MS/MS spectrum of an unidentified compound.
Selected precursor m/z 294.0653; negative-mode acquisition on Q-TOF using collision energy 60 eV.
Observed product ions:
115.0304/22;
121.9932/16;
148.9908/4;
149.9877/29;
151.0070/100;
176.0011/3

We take [M-H]-, so the intact neutral weighs 294.0653 + 1.0073 = 295.0726 Da.
Entry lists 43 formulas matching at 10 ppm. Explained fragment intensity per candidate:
C13H14ClN3O3 +0.7 ppm, 100%
C12H14N3O4P +1.3 ppm, 100%
C11H13N5O3S -4.5 ppm, 100%
Fragment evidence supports C13H14ClN3O3 and C12H14N3O4P equally; accepted formula C13H14ClN3O3 at +0.7 ppm with RDBE 8.
Sub-formulas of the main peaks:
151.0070 C7H4ClN2-, loss of C6H9NO3
148.9908 C7H2ClN2-, loss of C6H11NO3
115.0304 C7H3N2-, loss of C6H10ClNO3
Possible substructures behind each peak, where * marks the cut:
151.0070 *c1n[nH]c2ccc(Cl)cc12
148.9908 *c1n[nH]c2ccc(Cl)cc12
115.0304 *c1ccc2[nH]nc(*)c2c1
This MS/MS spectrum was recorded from CCOC(=O)CN(C)C(=O)c1n[nH]c2ccc(Cl)cc12, which has the formula C13H14ClN3O3.
